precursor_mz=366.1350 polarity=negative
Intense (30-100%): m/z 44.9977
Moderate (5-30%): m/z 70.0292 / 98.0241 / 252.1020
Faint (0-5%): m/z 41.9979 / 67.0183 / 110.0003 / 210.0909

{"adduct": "[M+HCOO]-", "neutral_mass": "321.1365", "formula": "C20H19NO3", "fragments": "252.1020 C16H14NO2-, 98.0241 C4H4NO2-, 70.0292 C3H4NO-, 67.0183 C4H3O-", "smiles": "CC(O)(CNC(=O)c1ccc(-c2ccccc2)cc1)c1ccco1", "instrument": "Orbitrap ID-X", "collision_energy": "NCE 60"}
